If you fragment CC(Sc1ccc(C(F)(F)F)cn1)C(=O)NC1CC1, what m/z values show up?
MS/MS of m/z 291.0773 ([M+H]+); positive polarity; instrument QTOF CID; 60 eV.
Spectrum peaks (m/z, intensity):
146.021=100% C6H3F3N+
172.038=48%
174.055=49%
180.007=59%
